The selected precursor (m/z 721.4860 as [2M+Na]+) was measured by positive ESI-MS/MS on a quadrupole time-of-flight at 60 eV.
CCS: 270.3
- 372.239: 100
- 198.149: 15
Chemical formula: C18H31N5O2
From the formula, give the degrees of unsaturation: 6
Annotation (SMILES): CC(c1nnnn1C1CCCCC1)N1CCOCC2(CCOCC2)C1
